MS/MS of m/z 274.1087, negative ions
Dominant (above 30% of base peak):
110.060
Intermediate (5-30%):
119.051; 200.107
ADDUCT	[M-H]-
CANDIDATE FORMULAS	C15H17NO4 (+0.8 ppm), C12H18FNO5 (-3.4 ppm), C8H14F5N5 (-3.5 ppm), C8H14FN7O3 (+6.4 ppm), C6H16F3N7S (+7.2 ppm); 18 CHNOPSFCl formulas within 10 ppm
FORMULA	C15H17NO4
FRAGMENTS	200.107 C13H14NO-; 119.051 C8H7O-; 110.060 C6H8NO-
GROUPS	carboxylic acid; amide; methoxy; benzene ring
SMILES	COc1ccc(CNC(=O)C2CC=CC2)cc1C(=O)O
INSTRUMENT	Bruker timsTOF Pro 2
COLLISION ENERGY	40 eV
CCS	174.7
